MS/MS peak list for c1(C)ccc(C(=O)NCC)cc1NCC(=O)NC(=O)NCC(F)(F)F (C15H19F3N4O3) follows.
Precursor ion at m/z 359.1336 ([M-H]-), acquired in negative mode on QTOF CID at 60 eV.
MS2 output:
| m/z | rel. int. | ion |
|---|---|---|
| 68.997 | 2 | CF3- |
| 116.049 | 13 | C8H6N- |
| 116.053 | 4 |  |
| 118.066 | 100 | C8H8N- |
| 146.062 | 11 |  |
| 177.102 | 10 | C10H13N2O- |
| 187.088 | 33 | C11H11N2O- |
| 189.104 | 39 | C11H13N2O- |
